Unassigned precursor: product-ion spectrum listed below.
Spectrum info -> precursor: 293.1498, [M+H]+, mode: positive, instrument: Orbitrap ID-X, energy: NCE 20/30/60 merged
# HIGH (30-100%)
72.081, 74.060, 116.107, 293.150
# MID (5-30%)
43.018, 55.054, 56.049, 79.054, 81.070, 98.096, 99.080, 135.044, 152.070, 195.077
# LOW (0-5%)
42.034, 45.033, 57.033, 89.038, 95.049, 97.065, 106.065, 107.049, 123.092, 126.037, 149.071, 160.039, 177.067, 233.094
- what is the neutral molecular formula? C15H20N2O4
- Functional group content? carboxylic acid, urea, benzene ring
- Identify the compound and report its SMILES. CC1CC(NC(=O)NCc2cccc(C(=O)O)c2)C(C)O1
- Proposed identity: 3-({[(2,5-dimethyloxolan-3-yl)carbamoyl]amino}methyl)benzoic acid
